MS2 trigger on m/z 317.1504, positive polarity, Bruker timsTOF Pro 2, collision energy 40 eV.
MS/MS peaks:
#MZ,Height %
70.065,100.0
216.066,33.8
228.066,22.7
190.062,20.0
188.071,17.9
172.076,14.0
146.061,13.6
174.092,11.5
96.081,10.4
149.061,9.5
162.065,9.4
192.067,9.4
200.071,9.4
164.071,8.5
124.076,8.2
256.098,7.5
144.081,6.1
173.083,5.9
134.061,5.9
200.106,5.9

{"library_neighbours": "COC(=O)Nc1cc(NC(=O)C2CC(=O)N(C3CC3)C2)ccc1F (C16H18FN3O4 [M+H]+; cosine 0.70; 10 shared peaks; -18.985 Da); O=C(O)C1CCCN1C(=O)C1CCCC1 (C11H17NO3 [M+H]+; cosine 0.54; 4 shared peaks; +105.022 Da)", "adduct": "[M+H]+", "candidate_formulas": "C17H20N2O4 (+2.6 ppm), C9H25ClN6O2S (-5.4 ppm), C16H23F2O2P (+8.7 ppm); 45 CHNOPSFCl formulas within 10 ppm", "formula": "C17H20N2O4", "fragments": "228.066 C13H10NO3+, 216.066 C12H10NO3+, 70.065 C4H8N+", "diagnostic_ions": "70.065 = pyrrolinium (proline/pyrrolidine immonium)", "name": "methyl 3-(1-cyclopropyl-5-oxopyrrolidine-3-amido)-4-methylbenzoate", "smiles": "COC(=O)c1ccc(C)c(NC(=O)C2CC(=O)N(C3CC3)C2)c1"}
